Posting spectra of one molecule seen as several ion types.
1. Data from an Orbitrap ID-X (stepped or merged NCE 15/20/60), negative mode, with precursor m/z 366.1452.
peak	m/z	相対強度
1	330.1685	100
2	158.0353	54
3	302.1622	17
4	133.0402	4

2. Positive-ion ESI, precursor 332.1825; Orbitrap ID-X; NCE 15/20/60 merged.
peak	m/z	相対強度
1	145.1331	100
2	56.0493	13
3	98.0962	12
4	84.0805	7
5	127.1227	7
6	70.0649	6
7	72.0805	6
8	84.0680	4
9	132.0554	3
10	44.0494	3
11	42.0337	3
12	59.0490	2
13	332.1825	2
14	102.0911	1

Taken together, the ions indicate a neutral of 331.1758 from 366.1452 as [M+Cl]-; 331.1752 from 332.1825 as [M+H]+.
Neutral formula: C15H21N7O2
MS2 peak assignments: from the [M+Cl]- precursor, 330.1685 C15H20N7O2-; 133.0402 C7H5N2O-
Candidate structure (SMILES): CC(O)CN1CCN(C(=O)Nc2ccc(-n3cnnn3)cc2)CC1
